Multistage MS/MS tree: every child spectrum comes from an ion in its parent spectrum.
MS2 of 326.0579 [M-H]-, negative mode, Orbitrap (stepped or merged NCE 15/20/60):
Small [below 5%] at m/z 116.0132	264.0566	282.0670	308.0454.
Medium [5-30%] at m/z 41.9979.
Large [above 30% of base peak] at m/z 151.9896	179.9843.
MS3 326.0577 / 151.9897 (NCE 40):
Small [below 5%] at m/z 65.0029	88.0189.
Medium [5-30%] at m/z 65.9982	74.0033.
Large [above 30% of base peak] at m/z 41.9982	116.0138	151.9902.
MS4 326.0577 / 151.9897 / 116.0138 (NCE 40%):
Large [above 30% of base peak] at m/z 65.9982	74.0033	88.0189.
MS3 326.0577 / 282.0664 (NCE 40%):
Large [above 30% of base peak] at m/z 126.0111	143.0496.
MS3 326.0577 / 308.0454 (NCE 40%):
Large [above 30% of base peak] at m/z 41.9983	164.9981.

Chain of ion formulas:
C18H13ClNO3-, minus C11H10O2 gives C7H3ClNO-, minus ClH gives C7H2NO-
Assigned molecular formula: C18H14ClNO3. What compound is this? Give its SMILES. O=C1c2ccccc2CCC1C1(O)C(=O)Nc2ccc(Cl)cc21.
